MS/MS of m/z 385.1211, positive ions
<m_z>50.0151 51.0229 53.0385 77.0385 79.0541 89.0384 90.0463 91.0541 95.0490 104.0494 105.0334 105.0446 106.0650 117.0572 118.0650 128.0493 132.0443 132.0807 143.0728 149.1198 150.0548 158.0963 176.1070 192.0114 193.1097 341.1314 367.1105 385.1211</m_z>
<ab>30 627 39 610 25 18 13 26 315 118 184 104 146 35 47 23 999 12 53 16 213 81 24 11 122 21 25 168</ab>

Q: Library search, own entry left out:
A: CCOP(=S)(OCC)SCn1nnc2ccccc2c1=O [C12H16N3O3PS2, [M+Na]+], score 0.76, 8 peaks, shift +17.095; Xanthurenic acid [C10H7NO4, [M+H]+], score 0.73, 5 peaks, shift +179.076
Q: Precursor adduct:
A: [M+H]+
Q: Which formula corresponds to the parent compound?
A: C20H20N2O4S
Q: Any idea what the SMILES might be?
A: CCCCN(c1ccccc1C(=O)O)S(=O)(=O)c1cccc2cccnc12
Q: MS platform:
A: Orbitrap ID-X, MSn scans merged into one pseudo-MS2
Q: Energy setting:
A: NCE 20/30/40/60 merged
